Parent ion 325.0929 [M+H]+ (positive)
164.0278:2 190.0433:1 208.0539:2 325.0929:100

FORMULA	C14H14F2N4OS
SMILES	O=C(NC1CN(c2ncnc3ccsc23)C1)C1CC(F)(F)C1
INSTRUMENT	Orbitrap ID-X
COLLISION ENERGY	NCE 20%
